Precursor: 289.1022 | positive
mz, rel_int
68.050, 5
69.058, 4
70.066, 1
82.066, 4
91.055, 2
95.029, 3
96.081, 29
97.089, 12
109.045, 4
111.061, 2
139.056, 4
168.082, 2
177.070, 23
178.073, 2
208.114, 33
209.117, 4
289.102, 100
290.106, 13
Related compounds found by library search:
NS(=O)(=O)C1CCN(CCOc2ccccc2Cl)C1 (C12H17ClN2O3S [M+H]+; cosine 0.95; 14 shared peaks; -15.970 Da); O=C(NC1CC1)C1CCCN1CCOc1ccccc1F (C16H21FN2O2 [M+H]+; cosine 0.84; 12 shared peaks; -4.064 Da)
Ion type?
[M+H]+
Formula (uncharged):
C12H17FN2O3S
Which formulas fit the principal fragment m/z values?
208.114 C12H15FNO+, 177.070 C6H13N2O2S+, 97.089 C6H11N+, 96.081 C6H10N+, 68.050 C4H6N+
Tentative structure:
NS(=O)(=O)C1CCN(CCOc2ccc(F)cc2)C1
MS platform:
Bruker timsTOF Pro 2
CE:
20/40/60 eV combined
Collision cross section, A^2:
166.9
